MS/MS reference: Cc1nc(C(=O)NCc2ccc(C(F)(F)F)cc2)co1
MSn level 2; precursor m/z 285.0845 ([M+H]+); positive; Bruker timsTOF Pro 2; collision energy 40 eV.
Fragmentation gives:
109.045 254 C7H6F+
110.024 83 C5H4NO2+
139.036 34 C8H5F2+
159.042 999 C8H6F3+
